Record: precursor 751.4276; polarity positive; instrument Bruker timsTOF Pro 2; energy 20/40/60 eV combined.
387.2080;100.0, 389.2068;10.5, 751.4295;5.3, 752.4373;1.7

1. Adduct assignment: [2M+Na]+
2. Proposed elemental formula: C20H32N2O2S
3. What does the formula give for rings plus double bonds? 6
